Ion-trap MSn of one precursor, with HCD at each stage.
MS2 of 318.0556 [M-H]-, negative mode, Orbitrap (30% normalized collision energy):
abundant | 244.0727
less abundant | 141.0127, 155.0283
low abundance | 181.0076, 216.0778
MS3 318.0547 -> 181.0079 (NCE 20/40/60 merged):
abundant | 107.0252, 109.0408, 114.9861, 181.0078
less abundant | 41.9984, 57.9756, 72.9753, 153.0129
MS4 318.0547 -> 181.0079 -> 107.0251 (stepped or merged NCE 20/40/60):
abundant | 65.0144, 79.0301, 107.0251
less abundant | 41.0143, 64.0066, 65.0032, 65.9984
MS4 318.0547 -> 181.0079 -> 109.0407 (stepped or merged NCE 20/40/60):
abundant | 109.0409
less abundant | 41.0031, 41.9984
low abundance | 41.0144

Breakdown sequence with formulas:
C14H12N3O4S- -(C7H7NO2)-> C7H5N2O2S- -(C2H2OS)-> C5H3N2O-
C14H12N3O4S- -(C7H7NO2)-> C7H5N2O2S- -(C2OS)-> C5H5N2O-
1. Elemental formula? C14H13N3O4S
2. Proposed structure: Cc1cc(=O)nc(SCC(=O)Nc2ccc3c(c2)OCO3)[nH]1
